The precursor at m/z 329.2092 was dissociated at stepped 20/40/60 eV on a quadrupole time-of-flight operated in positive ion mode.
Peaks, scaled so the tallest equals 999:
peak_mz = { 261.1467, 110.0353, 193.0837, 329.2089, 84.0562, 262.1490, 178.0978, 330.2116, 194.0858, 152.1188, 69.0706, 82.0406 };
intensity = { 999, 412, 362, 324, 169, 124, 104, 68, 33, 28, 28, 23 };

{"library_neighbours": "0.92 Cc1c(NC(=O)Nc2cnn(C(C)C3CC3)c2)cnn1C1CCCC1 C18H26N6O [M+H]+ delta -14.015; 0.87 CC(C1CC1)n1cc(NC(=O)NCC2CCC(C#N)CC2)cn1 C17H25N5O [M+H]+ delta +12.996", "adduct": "[M+H]+", "formula": "C17H24N6O", "precursor_ion": "C17H25N6O+", "rdbe": "9", "smiles": "CC(C1CC1)n1cc(NC(=O)Nc2cnn(C3CCCC3)c2)cn1"}
